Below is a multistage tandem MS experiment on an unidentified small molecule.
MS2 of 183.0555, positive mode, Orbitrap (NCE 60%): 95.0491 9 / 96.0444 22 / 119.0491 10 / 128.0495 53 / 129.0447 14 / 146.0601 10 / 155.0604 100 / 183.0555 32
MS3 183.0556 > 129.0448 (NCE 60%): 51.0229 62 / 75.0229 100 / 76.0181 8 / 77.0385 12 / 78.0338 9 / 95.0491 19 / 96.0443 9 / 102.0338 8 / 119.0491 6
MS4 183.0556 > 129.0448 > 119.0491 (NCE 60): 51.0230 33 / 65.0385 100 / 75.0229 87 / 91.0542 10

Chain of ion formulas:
C11H7N2O+ -(C3H2O)-> C8H5N2+
Adduct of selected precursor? [M+H]+. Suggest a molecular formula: C11H6N2O. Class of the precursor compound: Carbonyl compounds. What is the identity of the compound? 1,8-Diazafluoren-9-one. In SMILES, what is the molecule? O=C1c2ncccc2-c2cccnc21.
